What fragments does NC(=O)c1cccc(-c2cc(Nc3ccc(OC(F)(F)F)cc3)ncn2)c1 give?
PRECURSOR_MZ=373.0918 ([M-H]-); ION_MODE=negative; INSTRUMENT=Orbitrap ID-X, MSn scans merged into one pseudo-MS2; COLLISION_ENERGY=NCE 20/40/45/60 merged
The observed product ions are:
strong (>30%): 304.095 373.090
medium (5-30%): 84.990 261.090 303.087
weak (<5%): 41.998 260.082 264.093 330.085
